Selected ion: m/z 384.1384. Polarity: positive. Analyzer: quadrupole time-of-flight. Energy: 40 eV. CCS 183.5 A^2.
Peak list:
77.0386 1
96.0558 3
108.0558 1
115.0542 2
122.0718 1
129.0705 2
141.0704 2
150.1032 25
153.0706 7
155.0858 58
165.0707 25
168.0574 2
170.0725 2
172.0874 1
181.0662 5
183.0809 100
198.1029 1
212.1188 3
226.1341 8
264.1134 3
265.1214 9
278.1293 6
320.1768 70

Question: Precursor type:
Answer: [M+H]+
Question: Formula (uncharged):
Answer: C20H21N3O3S
Question: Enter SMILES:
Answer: c1(Oc2ccccc2)ccccc1CS(=O)(=O)c1nnc2n1CCCCC2
